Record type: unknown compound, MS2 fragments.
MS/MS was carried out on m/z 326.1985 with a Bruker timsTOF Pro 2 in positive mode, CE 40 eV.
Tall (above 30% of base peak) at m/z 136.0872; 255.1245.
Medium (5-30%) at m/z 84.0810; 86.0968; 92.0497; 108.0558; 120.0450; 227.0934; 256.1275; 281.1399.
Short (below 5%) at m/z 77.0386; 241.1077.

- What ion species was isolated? [M+H]+
- Mass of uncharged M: 325.1903
- Determine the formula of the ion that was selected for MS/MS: C18H24N5O+
- Which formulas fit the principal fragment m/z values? 255.1245 C14H15N4O+, 227.0934 C12H11N4O+, 136.0872 C7H10N3+, 120.0450 C7H6NO+, 86.0968 C5H12N+
- Annotate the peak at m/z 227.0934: C12H11N4O+
- What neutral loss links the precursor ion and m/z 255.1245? C4H9N
- Do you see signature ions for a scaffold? 77.0386 = phenyl
- Identify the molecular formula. C18H23N5O
- What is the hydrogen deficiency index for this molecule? 10
- Which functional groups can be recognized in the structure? amide, tertiary amine, aniline nitrogen, benzene ring
- Inferred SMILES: CCN1CCCN(c2ccc(C(=O)Nc3ccccc3)nn2)CC1
